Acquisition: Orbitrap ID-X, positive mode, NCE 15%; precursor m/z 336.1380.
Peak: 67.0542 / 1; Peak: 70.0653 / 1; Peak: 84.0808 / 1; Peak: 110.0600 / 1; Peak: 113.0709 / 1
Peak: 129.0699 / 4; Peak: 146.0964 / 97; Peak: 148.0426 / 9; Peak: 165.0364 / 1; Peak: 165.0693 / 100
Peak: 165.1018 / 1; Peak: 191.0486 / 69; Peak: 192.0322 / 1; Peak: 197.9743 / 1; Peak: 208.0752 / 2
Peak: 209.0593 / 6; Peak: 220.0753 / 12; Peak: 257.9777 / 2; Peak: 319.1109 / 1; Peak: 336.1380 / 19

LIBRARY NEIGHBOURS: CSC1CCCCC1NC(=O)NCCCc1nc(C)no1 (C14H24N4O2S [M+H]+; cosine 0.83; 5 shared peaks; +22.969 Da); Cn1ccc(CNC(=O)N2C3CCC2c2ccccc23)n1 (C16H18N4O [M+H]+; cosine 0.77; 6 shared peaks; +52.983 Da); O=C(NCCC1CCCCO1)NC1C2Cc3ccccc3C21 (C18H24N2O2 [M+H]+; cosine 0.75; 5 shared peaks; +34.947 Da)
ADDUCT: [M+H]+
NEUTRAL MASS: 335.1304
FORMULA: C16H21N3O3S
FRAGMENTS: 220.0753 C7H14N3O3S+; 191.0486 C6H11N2O3S+; 165.0693 C5H13N2O2S+; 148.0426 C5H10NO2S+; 146.0964 C10H12N+; 129.0699 C10H9+
RDBE: 8
GROUPS: sulfonamide; urea; benzene ring; pyrrolidine
SMILES: NS(=O)(=O)CC1CCCN1C(=O)NC1C2Cc3ccccc3C21
